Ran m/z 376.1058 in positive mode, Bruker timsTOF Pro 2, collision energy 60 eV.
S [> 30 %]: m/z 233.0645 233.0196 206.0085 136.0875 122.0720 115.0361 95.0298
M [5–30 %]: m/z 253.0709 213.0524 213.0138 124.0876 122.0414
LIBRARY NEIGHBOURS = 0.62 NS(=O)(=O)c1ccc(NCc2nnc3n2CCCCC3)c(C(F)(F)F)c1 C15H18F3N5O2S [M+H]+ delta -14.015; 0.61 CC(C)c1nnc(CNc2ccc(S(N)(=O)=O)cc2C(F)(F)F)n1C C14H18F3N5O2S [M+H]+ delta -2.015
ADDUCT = [M+H]+
NEUTRAL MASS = 375.0977
FORMULA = C14H16F3N5O2S
SMILES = Cc1nnc(CNc2ccc(S(N)(=O)=O)cc2C(F)(F)F)n1C1CC1
NAME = 4-{[(4-cyclopropyl-5-methyl-4H-1,2,4-triazol-3-yl)methyl]amino}-3-(trifluoromethyl)benzene-1-sulfonamide
